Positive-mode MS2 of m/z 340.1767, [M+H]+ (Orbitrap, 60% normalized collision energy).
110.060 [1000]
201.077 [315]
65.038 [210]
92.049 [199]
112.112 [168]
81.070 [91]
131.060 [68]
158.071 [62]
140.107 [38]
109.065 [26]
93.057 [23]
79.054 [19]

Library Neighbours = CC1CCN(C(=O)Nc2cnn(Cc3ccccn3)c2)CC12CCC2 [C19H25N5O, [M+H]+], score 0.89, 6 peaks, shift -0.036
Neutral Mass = 339.1695
Formula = C18H21N5O2
Precursor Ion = C18H22N5O2+
Rdbe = 11
Smiles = CN1C(=O)N(c2ccnn2Cc2ccccn2)C(=O)C12CCCCC2
